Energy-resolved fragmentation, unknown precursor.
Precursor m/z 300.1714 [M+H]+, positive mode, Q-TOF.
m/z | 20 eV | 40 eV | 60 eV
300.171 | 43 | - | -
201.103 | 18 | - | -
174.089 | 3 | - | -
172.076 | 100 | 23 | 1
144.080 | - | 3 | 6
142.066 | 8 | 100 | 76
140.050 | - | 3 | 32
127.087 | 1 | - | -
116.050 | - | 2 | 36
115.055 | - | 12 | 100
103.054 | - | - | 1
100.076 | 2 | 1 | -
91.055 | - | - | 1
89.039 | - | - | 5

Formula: C17H21N3O2
Smiles: COc1nc2ccccc2cc1CNCC1CCCNC1=O
